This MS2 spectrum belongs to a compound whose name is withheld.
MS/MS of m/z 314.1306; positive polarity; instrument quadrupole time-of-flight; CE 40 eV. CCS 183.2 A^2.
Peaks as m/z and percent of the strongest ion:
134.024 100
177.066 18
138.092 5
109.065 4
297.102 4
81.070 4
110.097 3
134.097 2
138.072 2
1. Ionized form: [M+H]+
2. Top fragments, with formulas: 297.102 C17H14FN2O2+; 177.066 C9H9N2O2+; 134.024 C7H4NO2+
3. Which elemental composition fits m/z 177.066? C9H9N2O2+
4. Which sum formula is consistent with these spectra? C17H16FN3O2
5. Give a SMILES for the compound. Cc1oc(C#N)cc1C(=O)N1CCNC(c2cccc(F)c2)C1
